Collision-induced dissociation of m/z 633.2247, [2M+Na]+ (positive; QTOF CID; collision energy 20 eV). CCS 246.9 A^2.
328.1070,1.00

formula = C15H16FN3O3
precursor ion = C30H32F2N6NaO6+
fragments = 328.1070 C15H16FN3NaO3+
rdbe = 9
